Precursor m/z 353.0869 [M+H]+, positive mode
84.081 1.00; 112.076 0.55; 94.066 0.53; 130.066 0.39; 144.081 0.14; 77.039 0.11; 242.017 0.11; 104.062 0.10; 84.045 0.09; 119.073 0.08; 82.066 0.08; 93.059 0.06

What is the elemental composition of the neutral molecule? C16H21BrN2O2. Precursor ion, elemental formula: C16H22BrN2O2+. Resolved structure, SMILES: C(=O)(C1CCNCC1)N1CCOC(c2ccccc2Br)C1. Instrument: Bruker timsTOF Pro 2. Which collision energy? 60 eV. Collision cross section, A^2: 175.5.
